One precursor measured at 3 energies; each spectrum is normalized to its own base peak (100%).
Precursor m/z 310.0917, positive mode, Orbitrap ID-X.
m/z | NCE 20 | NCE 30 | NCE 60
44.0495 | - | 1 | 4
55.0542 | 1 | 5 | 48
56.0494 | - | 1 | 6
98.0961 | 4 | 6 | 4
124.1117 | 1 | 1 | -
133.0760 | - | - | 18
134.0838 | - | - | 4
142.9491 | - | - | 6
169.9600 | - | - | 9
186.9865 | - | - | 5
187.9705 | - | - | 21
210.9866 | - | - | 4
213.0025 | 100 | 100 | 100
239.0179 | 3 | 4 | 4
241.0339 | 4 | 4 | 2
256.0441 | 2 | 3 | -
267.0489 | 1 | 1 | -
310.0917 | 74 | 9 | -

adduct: [M+H]+
formula: C14H20BrN3
name: 1-(5-Bromo-6-methylpyridin-2-yl)-4-(cyclopropylmethyl)piperazine
smiles: Cc1nc(N2CCN(CC3CC3)CC2)ccc1Br
